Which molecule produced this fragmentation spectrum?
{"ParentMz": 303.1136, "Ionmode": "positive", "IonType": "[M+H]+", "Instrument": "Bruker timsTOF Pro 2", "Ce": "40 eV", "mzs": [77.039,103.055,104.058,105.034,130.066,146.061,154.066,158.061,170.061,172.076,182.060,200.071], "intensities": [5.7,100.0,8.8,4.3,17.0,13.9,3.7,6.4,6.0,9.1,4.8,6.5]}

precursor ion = C19H15N2O2+
fragments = 158.061 C10H8NO+; 146.061 C9H8NO+; 130.066 C9H8N+; 77.039 C6H5+
formula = C19H14N2O2
rdbe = 14
smiles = c12cccnc1ccc(OCc1coc(-c3ccccc3)n1)c2
